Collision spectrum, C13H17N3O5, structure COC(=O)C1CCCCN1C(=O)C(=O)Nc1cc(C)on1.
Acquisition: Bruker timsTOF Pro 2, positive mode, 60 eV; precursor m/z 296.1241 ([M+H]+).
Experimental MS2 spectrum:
<pre>
m/z:69.009 | ab:166
m/z:69.045 | ab:95
m/z:69.993 | ab:518
m/z:70.029 | ab:21
m/z:70.065 | ab:224
m/z:82.066 | ab:69
m/z:83.024 | ab:134
m/z:84.081 | ab:999
m/z:96.082 | ab:20
m/z:97.040 | ab:28
m/z:98.097 | ab:33
m/z:110.061 | ab:36
m/z:125.035 | ab:532
m/z:142.086 | ab:196
</pre>
Collision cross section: 168.1
